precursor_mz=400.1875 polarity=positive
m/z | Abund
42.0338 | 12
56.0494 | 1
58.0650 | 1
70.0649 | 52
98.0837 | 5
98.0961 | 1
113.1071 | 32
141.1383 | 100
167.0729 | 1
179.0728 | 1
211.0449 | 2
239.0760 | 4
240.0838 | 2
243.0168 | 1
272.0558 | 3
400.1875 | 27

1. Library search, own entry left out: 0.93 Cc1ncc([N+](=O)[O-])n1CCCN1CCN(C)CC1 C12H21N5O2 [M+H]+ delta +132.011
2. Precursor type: [M+H]+
3. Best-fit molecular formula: C22H29N3S2
4. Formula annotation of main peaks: 272.0558 C15H14NS2+; 239.0760 C15H13NS+; 141.1383 C8H17N2+; 113.1071 C6H13N2+; 98.0837 C5H10N2+; 70.0649 C4H8N+; 42.0338 C2H4N+
5. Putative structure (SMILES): CCSc1ccc2c(c1)N(CCCN1CCN(C)CC1)c1ccccc1S2
6. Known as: thiethylperazine
7. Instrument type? Orbitrap ID-X, MSn scans merged into one pseudo-MS2
8. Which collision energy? stepped or merged NCE 20/30/40/60
